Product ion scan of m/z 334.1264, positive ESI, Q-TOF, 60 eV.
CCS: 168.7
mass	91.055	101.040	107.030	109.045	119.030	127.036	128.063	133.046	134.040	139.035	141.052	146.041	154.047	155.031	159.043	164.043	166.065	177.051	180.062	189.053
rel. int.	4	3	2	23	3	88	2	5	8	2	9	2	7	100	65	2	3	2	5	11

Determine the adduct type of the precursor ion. [M+H]+. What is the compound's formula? C15H18F3NO4. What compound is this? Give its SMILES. COC(C(=O)NC1COCCC1O)c1ccccc1C(F)(F)F.
